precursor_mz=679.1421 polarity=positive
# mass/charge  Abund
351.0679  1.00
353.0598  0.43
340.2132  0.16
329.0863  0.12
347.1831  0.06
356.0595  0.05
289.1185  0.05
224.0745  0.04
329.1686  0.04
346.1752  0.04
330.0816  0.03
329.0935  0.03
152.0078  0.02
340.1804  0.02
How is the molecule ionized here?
[2M+Na]+
neutral_monoisotopic_mass:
328.0761
Suggest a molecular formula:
C13H17ClN4O2S
Which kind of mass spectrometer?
Bruker timsTOF Pro 2
Which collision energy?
stepped 20/40/60 eV
